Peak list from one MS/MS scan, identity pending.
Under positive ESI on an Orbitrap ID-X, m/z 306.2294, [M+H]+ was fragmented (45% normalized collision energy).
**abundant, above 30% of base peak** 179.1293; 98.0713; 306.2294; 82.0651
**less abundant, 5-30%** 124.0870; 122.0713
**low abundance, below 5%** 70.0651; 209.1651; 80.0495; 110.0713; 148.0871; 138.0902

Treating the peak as [M+H]+ leaves a neutral of 306.2294 - 1.0073 = 305.2221 Da.
5 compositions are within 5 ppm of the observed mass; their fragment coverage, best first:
C16H27N5O +1.8 ppm, 100%
C13H28FN5O2 -1.9 ppm, 42%
C14H32N3O2P -3.6 ppm, 42%
best_formula=C16H27N5O ppm_error=+1.8 rdbe=6
Taking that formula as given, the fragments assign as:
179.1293 C9H15N4+, loss of C7H13NO
124.0870 C6H10N3+, loss of C10H18N2O
122.0713 C6H8N3+, loss of C10H20N2O
98.0713 C4H8N3+, loss of C12H20N2O
82.0651 C5H8N+, loss of C11H20N4O
Fragmentation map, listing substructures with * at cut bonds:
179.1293 *CN1CCN(c2nccn2C)CC1
98.0713 *N(*)c1nccn1C
Confirmed: Cn1ccnc1N1CCN(CC(=O)NC2CCCCC2)CC1 (C16H27N5O).
